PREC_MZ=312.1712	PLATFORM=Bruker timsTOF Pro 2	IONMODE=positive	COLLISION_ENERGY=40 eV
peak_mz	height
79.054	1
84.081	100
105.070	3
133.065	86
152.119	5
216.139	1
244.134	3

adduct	[M+H]+
candidate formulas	C18H21N3O2 (+1.8 ppm), C10H25N5O4S (+3.9 ppm), C15H25N3O2S (-9.1 ppm); 26 CHNOPSFCl formulas within 10 ppm
formula	C18H21N3O2
smiles	O=C(Cc1ccc2c(c1)CCO2)N1CCCC(n2cccn2)C1
